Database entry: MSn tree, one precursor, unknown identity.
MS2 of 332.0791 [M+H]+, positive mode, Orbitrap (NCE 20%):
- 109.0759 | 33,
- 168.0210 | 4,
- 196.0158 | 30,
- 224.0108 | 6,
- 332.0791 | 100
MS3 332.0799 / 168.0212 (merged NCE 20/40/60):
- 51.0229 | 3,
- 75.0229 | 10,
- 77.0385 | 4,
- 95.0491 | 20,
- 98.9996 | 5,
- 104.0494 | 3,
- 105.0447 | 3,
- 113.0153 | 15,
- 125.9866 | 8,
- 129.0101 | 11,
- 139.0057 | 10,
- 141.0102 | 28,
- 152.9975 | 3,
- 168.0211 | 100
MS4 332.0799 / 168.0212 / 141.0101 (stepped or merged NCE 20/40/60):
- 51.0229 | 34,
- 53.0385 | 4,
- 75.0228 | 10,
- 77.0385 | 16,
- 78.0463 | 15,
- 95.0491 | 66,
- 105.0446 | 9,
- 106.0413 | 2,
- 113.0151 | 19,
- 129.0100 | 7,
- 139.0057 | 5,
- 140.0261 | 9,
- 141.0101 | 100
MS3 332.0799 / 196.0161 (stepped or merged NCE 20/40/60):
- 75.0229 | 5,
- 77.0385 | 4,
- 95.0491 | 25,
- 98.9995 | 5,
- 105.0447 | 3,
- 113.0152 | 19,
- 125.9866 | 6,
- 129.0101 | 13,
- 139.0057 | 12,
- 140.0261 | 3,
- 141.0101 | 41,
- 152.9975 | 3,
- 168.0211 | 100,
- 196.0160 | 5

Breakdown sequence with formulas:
C16H15ClN3O3+, minus C8H8N2O2 gives C8H7ClNO+, minus CHN gives C7H6ClO+
C16H15ClN3O3+, minus C7H8N2O gives C9H7ClNO2+
Write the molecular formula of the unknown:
C16H14ClN3O3
Compound:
2-(6-chloro-3-oxo-2,3-dihydro-4H-1,4-benzoxazin-4-yl)-N-(4-methylpyridin-3-yl)acetamide
Which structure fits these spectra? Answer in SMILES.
c12cc(Cl)ccc1OCC(=O)N2CC(=O)Nc1cnccc1C
